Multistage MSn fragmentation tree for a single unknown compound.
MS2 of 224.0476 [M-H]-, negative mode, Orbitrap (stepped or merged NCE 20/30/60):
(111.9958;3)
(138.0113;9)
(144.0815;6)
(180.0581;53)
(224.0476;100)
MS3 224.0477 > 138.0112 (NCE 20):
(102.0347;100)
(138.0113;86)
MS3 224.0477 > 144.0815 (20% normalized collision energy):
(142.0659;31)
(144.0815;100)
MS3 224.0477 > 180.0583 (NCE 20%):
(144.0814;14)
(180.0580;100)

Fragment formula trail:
C11H11ClNO2- -(C4H6O2)-> C7H5ClN-
C11H11ClNO2- -(CHClO2)-> C10H10N-
C11H11ClNO2- -(CO2)-> C10H11ClN-
FORMULA: C11H12ClNO2
SMILES: CC1(C)C(C(=O)O)C1c1ccncc1Cl
